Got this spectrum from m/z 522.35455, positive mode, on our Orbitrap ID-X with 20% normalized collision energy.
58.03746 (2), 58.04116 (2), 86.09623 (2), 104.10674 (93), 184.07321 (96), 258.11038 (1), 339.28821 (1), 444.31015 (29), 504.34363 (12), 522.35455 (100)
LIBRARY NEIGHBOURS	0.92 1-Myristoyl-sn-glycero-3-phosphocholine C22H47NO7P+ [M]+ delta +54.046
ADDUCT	[M]+
FORMULA	C26H53NO7P+
PRECURSOR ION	C26H53NO7P+
FRAGMENTS	504.34363 C26H51NO6P+; 184.07321 C5H15NO4P+; 104.10674 C5H14NO+
CLASS	Lipids and lipid-like molecules > Glycerophospholipids
GROUPS	ester; alcohol; quaternary ammonium; phosphate; long alkyl chain
NAME	1-Oleoylglycerophosphocholine
SMILES	CCCCCCCCC=CCCCCCCCC(=O)OCC(O)COP(=O)(O)OCC[N+](C)(C)C
